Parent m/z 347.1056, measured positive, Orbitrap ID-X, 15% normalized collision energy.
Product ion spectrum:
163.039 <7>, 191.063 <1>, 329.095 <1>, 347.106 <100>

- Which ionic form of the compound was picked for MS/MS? [M+H]+
- Exact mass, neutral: 346.0987
- What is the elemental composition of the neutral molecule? C17H18N2O4S
- Structure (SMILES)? O=C(O)Cc1cccc(C(=O)Nc2ncc(CC3CCCO3)s2)c1
